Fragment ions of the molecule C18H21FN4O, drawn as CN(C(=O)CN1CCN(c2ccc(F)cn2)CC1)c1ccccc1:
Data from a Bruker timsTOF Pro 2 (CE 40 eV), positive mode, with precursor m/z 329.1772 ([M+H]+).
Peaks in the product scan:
s (over 30%):
139.0670,165.0828,194.1092
m (5 to 30%):
179.0860,82.0654,137.0513,163.0670,113.0512,151.0669,96.0246
